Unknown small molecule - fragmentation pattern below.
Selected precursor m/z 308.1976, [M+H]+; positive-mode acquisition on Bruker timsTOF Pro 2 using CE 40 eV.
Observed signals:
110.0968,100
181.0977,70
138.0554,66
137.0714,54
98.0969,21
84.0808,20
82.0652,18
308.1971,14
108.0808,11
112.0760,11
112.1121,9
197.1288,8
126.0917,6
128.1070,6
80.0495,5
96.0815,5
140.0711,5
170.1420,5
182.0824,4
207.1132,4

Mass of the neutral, [M+H]+ basis: 308.1976 - 1.0073 = 307.1903 Da
Candidate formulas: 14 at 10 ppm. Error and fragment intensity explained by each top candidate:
C9H25N9OS +0.2 ppm, 87%
C16H25N3O3 +2.4 ppm, 100%
C11H26ClN7O +5.2 ppm, 81%
Most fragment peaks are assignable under C16H25N3O3, so it is kept (+2.4 ppm, RDBE 6).
What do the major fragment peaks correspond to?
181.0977 C9H13N2O2+, loss of C7H13NO
138.0554 C7H8NO2+, loss of C9H18N2O
137.0714 C7H9N2O+, loss of C9H17NO2
110.0968 C7H12N+, loss of C9H14N2O3
98.0969 C6H12N+, loss of C10H14N2O3
84.0808 C5H10N+, loss of C11H16N2O3; tetrahydropyridinium (piperidine type)
82.0652 C5H8N+, loss of C11H18N2O3
Product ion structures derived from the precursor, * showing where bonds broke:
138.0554 *C(=O)c1cc(CCC)on1
137.0714 *N1CCC2OCCN(*)C2C1
110.0968 *C1CCN(CC)CC1*
84.0808 *CCN(C*)CC
The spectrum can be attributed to 3-[(4aS,8aR)-6-ethyl-octahydro-2H-pyrido[4,3-b][1,4]oxazine-4-carbonyl]-5-propyl-1,2-oxazole, C16H25N3O3, CCCc1cc(C(=O)N2CCOC3CCN(CC)CC32)no1.
